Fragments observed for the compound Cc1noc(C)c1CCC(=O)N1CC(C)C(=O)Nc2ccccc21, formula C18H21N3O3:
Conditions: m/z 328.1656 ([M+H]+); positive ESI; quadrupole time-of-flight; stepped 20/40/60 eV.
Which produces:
177.1029:1.00
121.0766:0.48
328.1665:0.43
159.0921:0.30
110.0607:0.19
152.0712:0.13
94.0659:0.11
242.1296:0.06
68.0504:0.06
119.0608:0.04
272.1402:0.03
77.0395:0.03
69.0344:0.03
92.0502:0.02
CCS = 168.1
